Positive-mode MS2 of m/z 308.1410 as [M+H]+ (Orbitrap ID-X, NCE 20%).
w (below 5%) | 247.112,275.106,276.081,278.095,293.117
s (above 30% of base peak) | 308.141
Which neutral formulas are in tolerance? C16H22NO3P (0.0 ppm), C8H18FN9OS (-0.6 ppm), C10H21F4N3OS (-1.4 ppm), C15H18FN3O3 (+1.6 ppm), C13H23FNO4P (-3.7 ppm); 16 CHNOPSFCl formulas within 5 ppm. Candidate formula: C15H18FN3O3. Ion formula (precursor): C15H19FN3O3+. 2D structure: CCc1ncnc(Nc2cc(OC)c(OC)c(OC)c2)c1F.
